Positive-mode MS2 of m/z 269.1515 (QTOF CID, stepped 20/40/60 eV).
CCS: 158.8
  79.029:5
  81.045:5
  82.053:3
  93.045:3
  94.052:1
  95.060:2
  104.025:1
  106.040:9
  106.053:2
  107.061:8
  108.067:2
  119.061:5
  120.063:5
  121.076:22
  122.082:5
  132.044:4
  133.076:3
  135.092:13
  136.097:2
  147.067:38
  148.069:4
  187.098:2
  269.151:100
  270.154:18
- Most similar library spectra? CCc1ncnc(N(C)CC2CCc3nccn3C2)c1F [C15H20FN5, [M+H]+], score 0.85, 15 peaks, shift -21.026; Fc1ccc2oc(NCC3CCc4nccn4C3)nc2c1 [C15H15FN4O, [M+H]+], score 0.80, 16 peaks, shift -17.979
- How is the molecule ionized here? [M+H]+
- Neutral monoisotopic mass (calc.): 268.1436
- Assigned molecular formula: C14H16N6
- Looking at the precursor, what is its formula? C14H17N6+
- Annotate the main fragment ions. 147.067 C7H7N4+; 135.092 C8H11N2+; 121.076 C7H9N2+
- Which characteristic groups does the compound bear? nitrile, imidazole
- Structure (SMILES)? CN(CC1CCc2nccn2C1)c1nccnc1C#N
